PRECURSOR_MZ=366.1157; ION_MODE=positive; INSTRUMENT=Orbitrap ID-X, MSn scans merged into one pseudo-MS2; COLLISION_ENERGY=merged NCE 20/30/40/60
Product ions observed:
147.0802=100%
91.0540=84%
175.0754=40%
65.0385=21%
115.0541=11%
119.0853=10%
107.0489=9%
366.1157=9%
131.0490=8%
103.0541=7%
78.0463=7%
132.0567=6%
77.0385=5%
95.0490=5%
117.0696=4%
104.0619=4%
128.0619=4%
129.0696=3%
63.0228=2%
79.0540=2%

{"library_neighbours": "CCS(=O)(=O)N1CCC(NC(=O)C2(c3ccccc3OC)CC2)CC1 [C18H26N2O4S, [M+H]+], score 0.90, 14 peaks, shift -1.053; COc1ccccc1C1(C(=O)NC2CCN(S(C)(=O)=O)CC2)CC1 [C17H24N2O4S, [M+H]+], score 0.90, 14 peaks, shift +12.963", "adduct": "[M+H-H2O]+", "candidate_formulas": "C21H21NO4S (-0.4 ppm), C19H15F2N5O2 (-1.0 ppm), C9H21F4N7OS2 (+1.2 ppm), C20H19FN3O2P (-2.4 ppm), C18H19F2NO6 (+2.5 ppm); 62 CHNOPSFCl formulas within 5 ppm", "formula": "C21H21NO4S", "diagnostic_ions": "77.0385 = phenyl", "smiles": "COc1ccccc1C1(C(=O)NCC(O)(c2ccoc2)c2cccs2)CC1"}
